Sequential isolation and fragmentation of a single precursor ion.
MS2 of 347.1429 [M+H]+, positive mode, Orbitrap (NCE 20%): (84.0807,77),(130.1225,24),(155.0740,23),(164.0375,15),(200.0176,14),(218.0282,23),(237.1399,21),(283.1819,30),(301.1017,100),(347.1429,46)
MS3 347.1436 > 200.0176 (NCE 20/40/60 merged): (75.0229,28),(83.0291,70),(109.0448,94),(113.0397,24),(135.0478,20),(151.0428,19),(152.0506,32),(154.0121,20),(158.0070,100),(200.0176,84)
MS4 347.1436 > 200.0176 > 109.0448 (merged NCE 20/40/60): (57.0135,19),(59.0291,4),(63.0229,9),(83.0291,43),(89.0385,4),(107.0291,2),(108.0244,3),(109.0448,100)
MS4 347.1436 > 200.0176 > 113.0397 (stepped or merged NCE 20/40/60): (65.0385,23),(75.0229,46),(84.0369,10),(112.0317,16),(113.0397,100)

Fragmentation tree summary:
C15H24FN2O4S+ -(C7H17NO2)-> C8H7FNO2S+ -(CHNO2S)-> C7H6F+
Question: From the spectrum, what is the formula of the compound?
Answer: C15H23FN2O4S
Question: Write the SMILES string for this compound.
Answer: CCOC1CCCN(S(=O)(=O)c2cc(F)ccc2NCCO)C1
